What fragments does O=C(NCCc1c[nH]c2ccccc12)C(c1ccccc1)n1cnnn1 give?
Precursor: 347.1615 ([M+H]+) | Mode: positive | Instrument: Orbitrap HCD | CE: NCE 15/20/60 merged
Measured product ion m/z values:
strong (>30%): 220.1121 249.1382 277.1333
medium (5-30%): 91.0543 115.0543 130.0653 144.0807 158.0840 203.0857 204.0811 205.0888 206.0965 217.0889 218.0967 232.1121 260.1066
